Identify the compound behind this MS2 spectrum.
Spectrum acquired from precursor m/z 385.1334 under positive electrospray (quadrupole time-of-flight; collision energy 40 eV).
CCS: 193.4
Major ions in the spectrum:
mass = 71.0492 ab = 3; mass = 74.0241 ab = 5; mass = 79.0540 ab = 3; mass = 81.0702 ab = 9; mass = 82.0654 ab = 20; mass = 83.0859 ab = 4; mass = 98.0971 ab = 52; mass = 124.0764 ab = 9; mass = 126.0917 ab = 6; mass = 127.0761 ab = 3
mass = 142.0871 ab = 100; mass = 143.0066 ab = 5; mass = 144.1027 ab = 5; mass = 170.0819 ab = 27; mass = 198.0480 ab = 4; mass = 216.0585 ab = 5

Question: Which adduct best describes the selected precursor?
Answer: [M+H]+
Question: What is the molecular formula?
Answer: C18H22ClFN2O4
Question: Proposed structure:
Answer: CC1(C(=O)O)CCN(C(=O)NC2CCOC2c2ccc(Cl)c(F)c2)CC1
